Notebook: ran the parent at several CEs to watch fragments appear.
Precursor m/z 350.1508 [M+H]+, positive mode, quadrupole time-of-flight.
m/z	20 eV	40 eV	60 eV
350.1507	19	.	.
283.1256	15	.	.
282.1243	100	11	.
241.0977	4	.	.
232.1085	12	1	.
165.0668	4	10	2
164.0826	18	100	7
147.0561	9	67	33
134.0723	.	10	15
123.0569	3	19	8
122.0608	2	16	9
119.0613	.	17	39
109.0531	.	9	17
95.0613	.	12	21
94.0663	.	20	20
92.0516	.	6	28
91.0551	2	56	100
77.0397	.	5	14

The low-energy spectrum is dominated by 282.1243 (C16H16N3O2+), the high-energy spectrum by 91.0551 (C7H7+).
FRAGMENTS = 282.1243 C16H16N3O2+, 232.1085 C12H14N3O2+, 164.0826 C8H10N3O+, 147.0561 C8H7N2O+, 123.0569 C6H7N2O+, 122.0608 C7H8NO+, 109.0531 C6H7NO+, 95.0613 C5H7N2+
FORMULA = C20H19N3O3
SMILES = O=C(Cc1ccccc1)Nc1ccc(OCc2noc(C3CC3)n2)cc1
